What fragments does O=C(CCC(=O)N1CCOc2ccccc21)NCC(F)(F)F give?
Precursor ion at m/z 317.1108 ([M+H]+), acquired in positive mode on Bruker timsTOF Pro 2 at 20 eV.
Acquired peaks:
182.0427	999	C6H7F3NO2+
218.0819	485	C12H12NO3+
136.0761	296	C8H10NO+
162.0366	135	C6H6F2NO2+
190.0870	26
